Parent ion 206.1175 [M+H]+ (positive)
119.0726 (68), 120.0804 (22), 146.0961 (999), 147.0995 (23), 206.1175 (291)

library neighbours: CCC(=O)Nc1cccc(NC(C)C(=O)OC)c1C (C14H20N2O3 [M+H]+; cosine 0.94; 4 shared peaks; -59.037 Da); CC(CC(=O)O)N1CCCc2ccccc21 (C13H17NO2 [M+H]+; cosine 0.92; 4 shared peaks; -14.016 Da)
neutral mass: 205.1103
formula: C12H15NO2
fragments: 146.0961 C10H12N+, 119.0726 C8H9N+
groups: carboxylic acid, aniline nitrogen, benzene ring
smiles: CC(CC(=O)O)N1CCc2ccccc21
instrument: Orbitrap ID-X
collision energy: NCE 20
